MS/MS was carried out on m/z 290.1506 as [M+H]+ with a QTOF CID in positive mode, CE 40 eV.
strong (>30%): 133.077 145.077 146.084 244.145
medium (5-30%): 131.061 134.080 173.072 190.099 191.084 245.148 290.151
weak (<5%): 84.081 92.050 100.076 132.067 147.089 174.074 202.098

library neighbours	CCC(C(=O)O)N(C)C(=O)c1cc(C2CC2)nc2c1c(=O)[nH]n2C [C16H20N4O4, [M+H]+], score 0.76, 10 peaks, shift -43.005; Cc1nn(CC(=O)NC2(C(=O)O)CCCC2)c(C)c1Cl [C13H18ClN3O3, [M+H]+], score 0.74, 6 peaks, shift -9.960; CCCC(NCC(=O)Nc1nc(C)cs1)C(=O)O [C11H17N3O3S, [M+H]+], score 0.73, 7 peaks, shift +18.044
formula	C15H19N3O3
fragments	244.145 C14H18N3O+, 145.077 C9H9N2+, 133.077 C8H9N2+
groups	carboxylic acid; amide; benzene ring; imidazole
smiles	OC(=O)C(NC(=O)Cn1c(C)nc2ccccc21)C(C)C
